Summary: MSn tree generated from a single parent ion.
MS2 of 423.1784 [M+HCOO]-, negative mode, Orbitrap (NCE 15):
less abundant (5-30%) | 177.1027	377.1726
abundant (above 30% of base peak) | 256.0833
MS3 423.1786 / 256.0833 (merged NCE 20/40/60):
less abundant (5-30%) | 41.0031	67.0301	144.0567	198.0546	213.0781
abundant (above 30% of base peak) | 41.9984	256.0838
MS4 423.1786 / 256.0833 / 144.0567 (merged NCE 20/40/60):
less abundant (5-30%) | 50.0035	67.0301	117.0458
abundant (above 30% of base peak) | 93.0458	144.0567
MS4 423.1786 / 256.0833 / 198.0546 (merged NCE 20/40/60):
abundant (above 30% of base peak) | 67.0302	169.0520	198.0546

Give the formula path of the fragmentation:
C21H23N6O4-, minus C9H13NO2 gives C12H10N5O2-, minus C4H4N2O2 gives C8H6N3-
C21H23N6O4-, minus C9H13NO2 gives C12H10N5O2-, minus C2H4NO gives C10H6N4O-
{"formula": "C20H22N6O2", "smiles": "Cc1cccc(C)c1NC(=O)CNC(=O)NCc1ccnc(-n2ccnc2)c1"}
